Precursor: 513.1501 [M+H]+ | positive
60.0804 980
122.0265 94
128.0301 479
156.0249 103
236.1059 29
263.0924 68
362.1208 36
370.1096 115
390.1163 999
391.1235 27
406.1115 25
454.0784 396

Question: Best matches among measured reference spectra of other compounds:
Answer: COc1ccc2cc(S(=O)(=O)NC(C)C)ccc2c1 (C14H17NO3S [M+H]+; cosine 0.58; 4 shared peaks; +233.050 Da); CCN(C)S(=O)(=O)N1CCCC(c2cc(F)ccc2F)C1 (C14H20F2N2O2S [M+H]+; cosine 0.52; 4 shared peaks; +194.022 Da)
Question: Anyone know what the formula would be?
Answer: C24H22F2N6O3S
Question: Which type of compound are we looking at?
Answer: Carbonyl compounds
Question: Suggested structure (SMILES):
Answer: CCN(C)S(=O)(=O)Nc1ccc(F)c(C(=O)c2c[nH]c3ncc(-c4cnc(C5CC5)nc4)cc23)c1F
Question: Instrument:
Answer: Orbitrap ID-X
Question: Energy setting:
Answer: 30% (normalized)
